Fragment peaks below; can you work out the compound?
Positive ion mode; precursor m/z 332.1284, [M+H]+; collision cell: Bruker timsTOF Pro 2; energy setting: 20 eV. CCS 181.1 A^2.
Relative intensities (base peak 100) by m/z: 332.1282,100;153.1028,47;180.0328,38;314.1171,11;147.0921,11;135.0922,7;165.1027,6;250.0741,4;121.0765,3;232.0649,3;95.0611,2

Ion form [M+H]+; neutral M computed as 332.1284 - 1.0073 = 331.1211.
Mass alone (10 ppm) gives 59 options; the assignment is C16H18ClN5O, error +3.4 ppm, RDBE 10.
Key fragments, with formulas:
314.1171 C16H17ClN5+, loss of water (H2O)
250.0741 C12H13ClN3O+, loss of C4H6N2
180.0328 C8H7ClN3+, loss of C8H12N2O
165.1027 C9H13N2O+, loss of C7H6ClN3
153.1028 C8H13N2O+, loss of C8H6ClN3
147.0921 C9H11N2+, loss of C7H8ClN3O
135.0922 C8H11N2+, loss of C8H8ClN3O
121.0765 C7H9N2+, loss of C9H10ClN3O
The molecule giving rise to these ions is C1(CO)CN(c2ncc(Cl)c(C)c2C#N)CC1c1cnn(C)c1 (C16H18ClN5O).
